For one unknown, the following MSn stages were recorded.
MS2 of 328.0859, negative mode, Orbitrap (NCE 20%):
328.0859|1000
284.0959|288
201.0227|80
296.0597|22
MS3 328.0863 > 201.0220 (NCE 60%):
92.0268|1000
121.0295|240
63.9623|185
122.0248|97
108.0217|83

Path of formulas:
C14H18NO6S- -(C6H9NO2)-> C8H9O4S-
Which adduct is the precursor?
[M-H]-
Based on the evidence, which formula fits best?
C14H19NO6S
Compound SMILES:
COc1ccc(S(=O)(=O)N2CCC(C(=O)O)CC2)c(OC)c1
